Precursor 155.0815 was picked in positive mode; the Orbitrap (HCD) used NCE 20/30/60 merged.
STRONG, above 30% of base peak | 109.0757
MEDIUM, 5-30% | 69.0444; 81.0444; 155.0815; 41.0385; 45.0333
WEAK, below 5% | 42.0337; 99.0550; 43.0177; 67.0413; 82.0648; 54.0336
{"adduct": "[M+H]+", "formula": "C7H10N2O2", "smiles": "CCC(C(=O)O)n1cccn1", "name": "2-(1H-pyrazol-1-yl)butanoic acid"}
